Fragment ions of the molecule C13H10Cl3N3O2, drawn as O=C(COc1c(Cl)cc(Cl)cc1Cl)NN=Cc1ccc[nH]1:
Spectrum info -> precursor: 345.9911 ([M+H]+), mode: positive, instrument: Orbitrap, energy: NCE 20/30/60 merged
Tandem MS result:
[60.0442,106][C2H6NO+] [67.0415,141][C4H5N+] [68.0492,38][C4H6N+] [80.0493,114] [82.0524,57] [92.0367,594][C5H4N2+] [92.0493,200] [93.0445,293][C5H5N2+] [93.0571,386] [94.0524,69][C5H6N2+] [107.0601,40] [108.0554,35][C5H6N3+] [109.0633,312][C5H7N3+] [120.0443,931] [122.0711,230][C6H8N3+] [136.0505,97][C6H6N3O+] [150.0661,70][C7H8N3O+] [151.0740,1000][C7H9N3O+] [174.9715,48][C7H5Cl2O+] [345.9909,246][C13H11Cl3N3O2+]
